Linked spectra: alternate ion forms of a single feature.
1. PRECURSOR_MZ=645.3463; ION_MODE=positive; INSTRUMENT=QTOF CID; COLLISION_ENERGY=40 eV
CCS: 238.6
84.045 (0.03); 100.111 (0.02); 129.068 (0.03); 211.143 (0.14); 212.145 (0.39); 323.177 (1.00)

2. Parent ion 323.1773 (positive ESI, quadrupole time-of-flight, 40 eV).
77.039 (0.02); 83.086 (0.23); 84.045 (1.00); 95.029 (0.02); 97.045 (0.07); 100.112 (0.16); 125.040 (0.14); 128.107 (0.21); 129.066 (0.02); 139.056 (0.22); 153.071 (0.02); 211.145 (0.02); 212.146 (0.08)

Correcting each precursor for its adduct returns 322.1695 from 645.3463 as [2M+H]+; 322.1700 from 323.1773 as [M+H]+.
Molecular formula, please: C17H23FN2O3. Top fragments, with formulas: from the [M+H]+ precursor, 139.056 C8H8FO+; 128.107 C7H14NO+; 100.112 C6H14N+; 84.045 C4H6NO+; 83.086 C6H11+. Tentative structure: CC(C)(C)C(COc1ccccc1F)NC(=O)C1CCC(=O)N1.
